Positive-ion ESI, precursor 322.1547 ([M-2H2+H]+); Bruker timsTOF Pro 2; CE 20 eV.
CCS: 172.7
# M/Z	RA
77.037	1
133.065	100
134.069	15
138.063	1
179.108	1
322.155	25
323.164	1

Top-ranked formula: C19H23N3O2. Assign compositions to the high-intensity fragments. 133.065 C9H9O+. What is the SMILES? CC(C)c1ncncc1C(=O)N1CCC(Oc2ccccc2)CC1.
